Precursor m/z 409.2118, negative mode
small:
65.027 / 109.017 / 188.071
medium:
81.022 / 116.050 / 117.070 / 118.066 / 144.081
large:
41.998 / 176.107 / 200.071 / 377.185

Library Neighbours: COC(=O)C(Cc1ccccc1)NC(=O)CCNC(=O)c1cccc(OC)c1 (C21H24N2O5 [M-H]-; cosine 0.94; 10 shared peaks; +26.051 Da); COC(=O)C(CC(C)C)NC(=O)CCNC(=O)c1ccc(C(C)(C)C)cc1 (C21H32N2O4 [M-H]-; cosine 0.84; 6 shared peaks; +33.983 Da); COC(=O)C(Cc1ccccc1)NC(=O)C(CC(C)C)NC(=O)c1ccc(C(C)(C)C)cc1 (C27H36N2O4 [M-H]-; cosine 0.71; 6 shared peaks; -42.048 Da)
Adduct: [M-H]-
Candidate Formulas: C17H27FN8O3 (+0.1 ppm), C25H31FN2S (-0.3 ppm), C19H30F4N2O3 (-0.4 ppm), C24H30N2O4 (-3.6 ppm); 39 CHNOPSFCl formulas within 5 ppm
Formula: C24H30N2O4
Fragments: 377.185 C23H25N2O3-; 200.071 C12H10NO2-; 176.107 C11H14NO-; 144.081 C10H10N-; 118.066 C8H8N-; 116.050 C8H6N-; 81.022 C4H3NO-; 41.998 CNO-
Neutral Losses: CH4O (methanol) to 377.185
Diagnostic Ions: 41.998 = cyanate
Smiles: COC(=O)C(Cc1ccccc1)NC(=O)CCNC(=O)c1ccc(C(C)(C)C)cc1
Instrument: Orbitrap ID-X, MSn scans merged into one pseudo-MS2
Collision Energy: NCE 15/20/40/60 merged
